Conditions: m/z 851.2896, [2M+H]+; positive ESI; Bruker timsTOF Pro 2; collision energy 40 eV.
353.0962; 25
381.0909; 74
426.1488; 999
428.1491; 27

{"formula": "C22H23N3O4S", "groups": "lactam, sulfone, benzene ring", "smiles": "CCN1C(=O)CC(c2nc(-c3ccc(S(C)(=O)=O)cc3)no2)C1c1cccc(C)c1", "name": "1-ethyl-4-[3-(4-methanesulfonylphenyl)-1,2,4-oxadiazol-5-yl]-5-(3-methylphenyl)pyrrolidin-2-one"}
